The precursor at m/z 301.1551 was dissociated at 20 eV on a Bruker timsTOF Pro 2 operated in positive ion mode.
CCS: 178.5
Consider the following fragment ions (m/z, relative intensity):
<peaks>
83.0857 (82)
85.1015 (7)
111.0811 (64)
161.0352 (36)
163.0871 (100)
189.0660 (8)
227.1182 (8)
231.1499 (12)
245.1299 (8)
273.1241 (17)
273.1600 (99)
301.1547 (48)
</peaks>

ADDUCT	[M+H-H2O]+
NEUTRAL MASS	318.1580
FRAGMENTS	273.1600 C16H21N2O2+, 163.0871 C9H11N2O+, 161.0352 C8H5N2O2+, 111.0811 C7H11O+, 83.0857 C6H11+
NEUTRAL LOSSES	CO (carbon monoxide) to 273.1600
FORMULA	C17H22N2O4
RDBE	8
SMILES	C(=O)(CC(CC)(CC)C(=O)O)Nc1cc(C#N)ccc1OCC
NAME	3-[(5-cyano-2-ethoxyphenyl)carbamoyl]-2,2-diethylpropanoic acid
